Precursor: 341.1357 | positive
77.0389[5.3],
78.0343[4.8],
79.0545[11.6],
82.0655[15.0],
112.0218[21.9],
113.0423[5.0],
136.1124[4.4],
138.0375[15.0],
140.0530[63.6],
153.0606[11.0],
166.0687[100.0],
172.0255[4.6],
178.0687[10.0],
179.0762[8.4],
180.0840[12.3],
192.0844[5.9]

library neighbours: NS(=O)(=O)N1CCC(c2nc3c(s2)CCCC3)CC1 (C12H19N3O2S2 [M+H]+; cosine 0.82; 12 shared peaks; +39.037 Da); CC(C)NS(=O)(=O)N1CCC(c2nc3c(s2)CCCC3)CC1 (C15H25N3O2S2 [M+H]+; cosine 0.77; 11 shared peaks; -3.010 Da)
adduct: [M+H]+
neutral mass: 340.1279
formula: C16H24N2O2S2
rdbe: 6
smiles: C=C(C)CS(=O)(=O)N1CCC(c2nc3c(s2)CCCC3)CC1
instrument: Bruker timsTOF Pro 2
collision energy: 60 eV
ccs: 175.2
